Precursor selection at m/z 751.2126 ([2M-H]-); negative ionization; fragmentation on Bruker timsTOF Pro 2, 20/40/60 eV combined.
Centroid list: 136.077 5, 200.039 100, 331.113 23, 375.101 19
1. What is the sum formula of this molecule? C18H20N2O5S
2. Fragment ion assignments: 200.039 C8H10NO3S-, 136.077 C8H10NO-
3. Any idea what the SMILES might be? CC(C)Oc1ccc(S(=O)(=O)N2CCC(C(=O)O)c3ccccc32)cn1
